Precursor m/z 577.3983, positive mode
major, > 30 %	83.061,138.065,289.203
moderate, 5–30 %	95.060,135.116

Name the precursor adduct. [2M+H]+
Composition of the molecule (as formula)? C16H24N4O
What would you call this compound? 1-(adamantan-1-yl)-3-[(1-methyl-1H-pyrazol-4-yl)methyl]urea
Translate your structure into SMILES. Cn1cc(CNC(=O)NC23CC4CC(CC(C4)C2)C3)cn1
Which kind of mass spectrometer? Bruker timsTOF Pro 2
Energy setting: 60 eV
CCS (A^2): 249.8
